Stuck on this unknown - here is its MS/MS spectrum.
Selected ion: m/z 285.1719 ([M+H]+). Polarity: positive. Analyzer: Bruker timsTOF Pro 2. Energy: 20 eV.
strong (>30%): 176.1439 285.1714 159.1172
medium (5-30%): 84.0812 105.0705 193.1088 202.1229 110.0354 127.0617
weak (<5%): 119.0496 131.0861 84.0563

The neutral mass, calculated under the [M+H]+ assumption, is 285.1719 - 1.0073 = 284.1646 Da.
16 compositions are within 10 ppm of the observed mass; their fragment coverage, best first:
C16H20N4O +3.2 ppm, 100%
C13H21FN4O2 -0.8 ppm, 97%
C13H24N4OS -8.7 ppm, 97%
C8H22ClFN8 +2.2 ppm, 85%
C11H20F4N4 +7.8 ppm, 84%
C16H20N4O explains the most fragment signal, so it is taken as the formula (+3.2 ppm, 9 rings plus double bonds).
Identify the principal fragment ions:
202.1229 C13H16NO+, loss of C3H5N3
193.1088 C9H13N4O+, loss of C7H8
176.1439 C12H18N+, loss of C4H3N3O
159.1172 C12H15+, loss of C4H6N4O
110.0354 C4H4N3O+, loss of C12H17N
105.0705 C8H9+, loss of C8H12N4O
84.0812 C5H10N+, loss of C11H11N3O; tetrahydropyridinium (piperidine type)
Putative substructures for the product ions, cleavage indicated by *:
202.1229 *C(=O)N1CCCCC1c1ccc(C)cc1
193.1088 *C1CCCCN1C(=O)Nc1cn[nH]c1
176.1439 *N1CCCCC1c1ccc(C)cc1
159.1172 *CCCCC(*)c1ccc(C)cc1
These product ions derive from N(C(=O)N1CCCCC1c1ccc(C)cc1)c1cn[nH]c1, molecular formula C16H20N4O.
